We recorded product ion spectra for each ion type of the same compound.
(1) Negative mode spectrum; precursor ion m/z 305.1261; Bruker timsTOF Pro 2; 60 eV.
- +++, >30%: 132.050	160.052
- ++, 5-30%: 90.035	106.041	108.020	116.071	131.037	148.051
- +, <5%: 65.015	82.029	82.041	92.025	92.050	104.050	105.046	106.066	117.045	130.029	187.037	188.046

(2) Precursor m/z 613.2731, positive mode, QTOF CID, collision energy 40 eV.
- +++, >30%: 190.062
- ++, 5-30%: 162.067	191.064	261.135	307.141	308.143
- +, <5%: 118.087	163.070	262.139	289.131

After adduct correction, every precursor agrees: 306.1334 from 305.1261 as [M-H]-; 306.1329 from 613.2731 as [2M+H]+.
Formula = C14H18N4O4
Fragments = from the [2M+H]+ precursor, 261.135 C13H17N4O2+, 190.062 C9H8N3O2+, 162.067 C8H8N3O+
Smiles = Cc1[nH]c2ccnn2c(=O)c1CC(=O)NC(C(=O)O)C(C)C
